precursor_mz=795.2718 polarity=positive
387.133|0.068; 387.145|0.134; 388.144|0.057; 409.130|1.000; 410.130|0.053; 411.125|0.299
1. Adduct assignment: [2M+Na]+
2. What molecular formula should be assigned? C21H23ClN2O3
3. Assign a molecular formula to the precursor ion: C42H46Cl2N4NaO6+
4. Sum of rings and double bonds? 11
5. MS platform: Bruker timsTOF Pro 2
6. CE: 20 eV
7. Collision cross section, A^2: 265.1
